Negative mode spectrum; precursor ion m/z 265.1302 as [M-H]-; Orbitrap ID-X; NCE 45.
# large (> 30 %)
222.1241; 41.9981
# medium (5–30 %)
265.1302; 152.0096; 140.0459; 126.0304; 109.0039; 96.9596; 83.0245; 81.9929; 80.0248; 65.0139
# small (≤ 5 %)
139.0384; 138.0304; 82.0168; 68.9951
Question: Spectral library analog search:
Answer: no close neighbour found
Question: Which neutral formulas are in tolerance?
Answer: C12H26O2S2 (+0.2 ppm), C10H20F2N4S (-0.7 ppm), C12H18N4O3 (-1.6 ppm), C11H22O7 (+3.5 ppm); 5 CHNOPSFCl formulas within 5 ppm
Question: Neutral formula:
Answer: C12H18N4O3
Question: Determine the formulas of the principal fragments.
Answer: 222.1241 C11H16N3O2-, 140.0459 C5H6N3O2-, 109.0039 C4HN2O2-, 83.0245 C3H3N2O-, 41.9981 CNO-
Question: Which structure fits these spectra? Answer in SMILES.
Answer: CN(C(=O)c1[nH]c(=O)[nH]c(=O)c1N)C1CCCCC1
